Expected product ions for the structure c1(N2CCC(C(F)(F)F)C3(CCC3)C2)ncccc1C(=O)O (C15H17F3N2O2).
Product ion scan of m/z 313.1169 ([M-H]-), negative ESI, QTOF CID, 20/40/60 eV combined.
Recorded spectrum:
- DOMINANT [over 30%]: 209.109; 229.114; 249.121; 313.117
- INTERMEDIATE [5 to 30%]: 119.061; 152.089; 159.093; 203.099; 221.089; 241.095
- MINOR [up to 5%]: 180.069
CCS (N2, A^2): 166.6
